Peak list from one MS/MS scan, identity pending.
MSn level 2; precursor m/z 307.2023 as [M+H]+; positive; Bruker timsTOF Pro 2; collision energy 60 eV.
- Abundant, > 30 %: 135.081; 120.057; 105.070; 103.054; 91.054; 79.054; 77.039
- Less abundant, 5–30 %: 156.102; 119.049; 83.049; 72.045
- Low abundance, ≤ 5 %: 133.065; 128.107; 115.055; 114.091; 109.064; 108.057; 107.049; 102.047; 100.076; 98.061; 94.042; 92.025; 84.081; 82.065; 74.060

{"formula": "C17H26N2O3", "rdbe": "6", "smiles": "COc1cccc(C(C)NCC2CCC(C(=O)N(C)C)O2)c1"}
